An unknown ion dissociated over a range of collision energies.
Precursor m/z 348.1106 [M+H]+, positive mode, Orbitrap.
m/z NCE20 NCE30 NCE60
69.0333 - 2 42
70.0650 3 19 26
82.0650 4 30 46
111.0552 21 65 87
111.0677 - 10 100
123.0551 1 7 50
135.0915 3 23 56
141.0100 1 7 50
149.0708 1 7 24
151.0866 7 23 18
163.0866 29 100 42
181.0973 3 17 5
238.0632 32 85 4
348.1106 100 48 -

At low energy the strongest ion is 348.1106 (C17H19ClN3O3+), but at high energy 111.0677 (C6H9NO+) outgrows it.
Formula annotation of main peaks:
238.0632 C12H13ClNO2+; 163.0866 C9H11N2O+; 151.0866 C8H11N2O+; 149.0708 C8H9N2O+; 141.0100 C7H6ClO+; 135.0915 C8H11N2+; 123.0551 C6H7N2O+; 111.0677 C6H9NO+
Empirical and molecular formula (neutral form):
C17H18ClN3O3
Which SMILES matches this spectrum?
c1ccc(OCC(=O)N2CC(Cn3nc(C)ccc3=O)C2)cc1Cl
